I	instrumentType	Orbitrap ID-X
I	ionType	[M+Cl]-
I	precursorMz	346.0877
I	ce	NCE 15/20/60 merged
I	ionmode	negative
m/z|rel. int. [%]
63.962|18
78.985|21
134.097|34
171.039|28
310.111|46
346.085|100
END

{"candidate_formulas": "C8H16ClF2N9 (-0.7 ppm), C15H21NO4S (-2.7 ppm), C15H18FNO5 (+4.5 ppm); 16 CHNOPSFCl formulas within 5 ppm", "formula": "C15H21NO4S", "fragments": "310.111 C15H20NO4S-; 134.097 C9H12N-; 78.985 CH3O2S-; 63.962 O2S-", "neutral_losses": "ClH (hydrogen chloride) to 310.111", "groups": "amide, sulfone, benzene ring", "smiles": "CC(C)c1ccc(OCC(=O)NC2CCS(=O)(=O)C2)cc1"}
